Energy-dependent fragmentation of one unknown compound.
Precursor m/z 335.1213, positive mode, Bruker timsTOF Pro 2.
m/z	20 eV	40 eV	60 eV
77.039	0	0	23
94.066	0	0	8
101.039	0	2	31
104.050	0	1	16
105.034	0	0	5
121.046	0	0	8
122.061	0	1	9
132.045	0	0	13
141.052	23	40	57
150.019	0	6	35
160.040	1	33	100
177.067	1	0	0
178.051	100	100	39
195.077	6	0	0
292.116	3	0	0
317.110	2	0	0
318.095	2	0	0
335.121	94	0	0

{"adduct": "[M+H]+", "fragments": "178.051 C9H8NO3+, 150.019 C7H4NO3+, 141.052 C8H7F2+, 77.039 C6H5+", "formula": "C17H16F2N2O3", "smiles": "Cc1cc(F)c(CNC(=O)c2coc3c2C(=O)NCCC3)c(F)c1"}
